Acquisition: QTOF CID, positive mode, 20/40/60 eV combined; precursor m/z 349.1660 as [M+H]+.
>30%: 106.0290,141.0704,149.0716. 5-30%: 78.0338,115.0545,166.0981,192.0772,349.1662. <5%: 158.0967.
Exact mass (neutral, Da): 348.1586. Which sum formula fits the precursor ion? C20H21N4O2+. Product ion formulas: 192.0772 C9H10N3O2+; 166.0981 C8H12N3O+; 149.0716 C8H9N2O+; 141.0704 C11H9+; 106.0290 C6H4NO+; 78.0338 C5H4N+. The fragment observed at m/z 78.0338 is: C5H4N+. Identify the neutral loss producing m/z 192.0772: C11H11N. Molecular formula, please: C20H20N4O2. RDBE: 13. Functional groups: amide; urea; benzene ring; pyridine. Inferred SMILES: c1ccc2ccc(CNC(=O)NCCNC(=O)c3cccnc3)cc2c1. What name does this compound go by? N-[2-({[(naphthalen-2-yl)methyl]carbamoyl}amino)ethyl]pyridine-3-carboxamide.
